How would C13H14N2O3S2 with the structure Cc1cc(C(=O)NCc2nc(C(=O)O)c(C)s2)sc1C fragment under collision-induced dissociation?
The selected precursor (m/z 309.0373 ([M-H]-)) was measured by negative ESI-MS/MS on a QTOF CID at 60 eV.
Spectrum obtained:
m/z 111.0276(999)(C6H7S-)  178.0333(698)  125.0180(480)(C5H5N2S-)  99.9865(359)(C3H2NOS-)  65.9986(272)  70.9834(266)  96.0029(231)(C5H4S-)  111.0021(199)(C4H3N2S-)  136.0243(157)(C7H6NS-)  71.9916(109)  148.0243(93)  137.9896(82)(C5H2N2OS-)  70.9954(74)  249.0168(66)(C11H9N2OS2-)  203.0288(65)  230.0535(49)
Ion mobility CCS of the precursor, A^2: 178.2
